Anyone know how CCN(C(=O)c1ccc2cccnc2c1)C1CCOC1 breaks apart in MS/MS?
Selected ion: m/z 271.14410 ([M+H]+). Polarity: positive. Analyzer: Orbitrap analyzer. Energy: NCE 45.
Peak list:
**intense** 156.04437
**moderate** 128.04950,146.06007,201.10240
**faint** 129.05739,130.06516,158.06010,271.14462
